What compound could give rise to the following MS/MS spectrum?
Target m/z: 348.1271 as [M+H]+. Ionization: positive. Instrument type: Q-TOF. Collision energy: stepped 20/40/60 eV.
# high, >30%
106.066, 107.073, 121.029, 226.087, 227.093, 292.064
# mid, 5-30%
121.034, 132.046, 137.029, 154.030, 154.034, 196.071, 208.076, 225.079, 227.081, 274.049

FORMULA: C18H21NO4S
SMILES: CC(C)(C)S(=O)(=O)Cc1cccc(NC(=O)c2ccccc2O)c1
